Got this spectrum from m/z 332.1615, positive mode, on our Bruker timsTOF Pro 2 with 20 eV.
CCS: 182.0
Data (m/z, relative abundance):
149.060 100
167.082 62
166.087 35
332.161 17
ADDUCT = [M+H]+
FORMULA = C17H21N3O4
PRECURSOR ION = C17H22N3O4+
SMILES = COc1cc(C)ccc1C(=O)NC(C)(C)c1ncc(OC)c(=O)[nH]1
